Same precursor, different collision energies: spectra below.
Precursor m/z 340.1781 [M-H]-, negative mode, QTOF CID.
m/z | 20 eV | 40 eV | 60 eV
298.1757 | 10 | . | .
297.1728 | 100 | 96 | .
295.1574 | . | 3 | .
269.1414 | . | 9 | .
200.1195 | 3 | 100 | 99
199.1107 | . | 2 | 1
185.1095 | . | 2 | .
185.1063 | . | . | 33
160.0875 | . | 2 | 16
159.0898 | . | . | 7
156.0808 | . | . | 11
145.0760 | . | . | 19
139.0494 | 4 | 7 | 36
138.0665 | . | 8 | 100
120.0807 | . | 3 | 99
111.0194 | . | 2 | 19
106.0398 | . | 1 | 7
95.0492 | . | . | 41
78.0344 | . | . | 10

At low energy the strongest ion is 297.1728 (C17H21N4O-), but at high energy 138.0665 (C6H8N3O-) outgrows it.
FRAGMENTS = 297.1728 C17H21N4O-, 200.1195 C12H14N3-, 160.0875 C9H10N3-, 156.0808 C11H10N-, 138.0665 C6H8N3O-, 111.0194 C4H3N2O2-, 78.0344 C5H4N-
FORMULA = C18H23N5O2
SMILES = Cc1cc(C)cc(-n2nc(NC(=O)C3CCCN3C(N)=O)cc2C)c1
